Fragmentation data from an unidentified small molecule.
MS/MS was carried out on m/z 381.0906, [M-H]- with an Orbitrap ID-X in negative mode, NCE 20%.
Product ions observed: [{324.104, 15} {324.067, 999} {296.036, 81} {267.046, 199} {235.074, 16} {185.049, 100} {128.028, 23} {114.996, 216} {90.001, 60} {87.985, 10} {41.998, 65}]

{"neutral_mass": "382.0979", "precursor_ion": "C15H18ClN6O2S-", "fragments": "41.998 CNO-", "diagnostic_ions": "41.998 = cyanate", "formula": "C15H19ClN6O2S", "rdbe": "9", "groups": "amide; imide; aniline nitrogen; urea; thioether; benzene ring; aryl chloride", "name": "N-[({5-[(3-chloroanilino)methyl]-4-ethyl-4H-1,2,4-triazol-3-yl}sulfanyl)acetyl]-N'-methylurea", "smiles": "CCn1c(CNc2cccc(Cl)c2)nnc1SCC(=O)NC(=O)NC"}
